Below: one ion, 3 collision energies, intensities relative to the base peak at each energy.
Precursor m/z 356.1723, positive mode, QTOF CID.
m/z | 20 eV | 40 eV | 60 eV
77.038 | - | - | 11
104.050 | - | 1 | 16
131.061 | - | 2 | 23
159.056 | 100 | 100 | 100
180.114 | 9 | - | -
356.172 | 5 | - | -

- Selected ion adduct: [M+H]+
- Which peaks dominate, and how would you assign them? 159.056 C9H7N2O+; 131.061 C8H7N2+; 104.050 C7H6N+
- Which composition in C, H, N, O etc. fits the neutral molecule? C18H21N5O3
- Deduced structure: C1(O)(Cc2nc(C)no2)CCCN(C(=O)c2cnn3ccc(C)cc23)C1
